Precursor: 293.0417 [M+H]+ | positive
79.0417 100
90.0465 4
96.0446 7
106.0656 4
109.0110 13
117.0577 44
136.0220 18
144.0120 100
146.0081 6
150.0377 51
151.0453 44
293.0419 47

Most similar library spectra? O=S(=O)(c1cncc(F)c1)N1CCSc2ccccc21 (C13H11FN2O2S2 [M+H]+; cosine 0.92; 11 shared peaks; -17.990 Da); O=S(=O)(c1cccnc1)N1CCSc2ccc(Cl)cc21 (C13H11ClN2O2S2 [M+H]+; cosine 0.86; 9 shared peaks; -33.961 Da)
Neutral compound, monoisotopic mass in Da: 292.0340
What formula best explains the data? C13H12N2O2S2
Q: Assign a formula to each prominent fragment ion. 150.0377 C8H8NS+; 144.0120 C5H6NO2S+; 79.0417 C5H5N+
Putative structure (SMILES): O=S(=O)(c1cccnc1)N1CCSc2ccccc21
What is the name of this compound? 4-(pyridine-3-sulfonyl)-3,4-dihydro-2H-1,4-benzothiazine
Instrument: Bruker timsTOF Pro 2
Energy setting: 20/40/60 eV combined
Collision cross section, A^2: 159.9
